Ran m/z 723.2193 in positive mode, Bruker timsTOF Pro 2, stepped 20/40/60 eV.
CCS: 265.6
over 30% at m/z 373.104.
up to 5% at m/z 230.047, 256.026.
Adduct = [2M+Na]+
Formula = C16H19ClN4O3
Precursor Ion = C32H38Cl2N8NaO6+
Fragments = 373.104 C16H19ClN4NaO3+
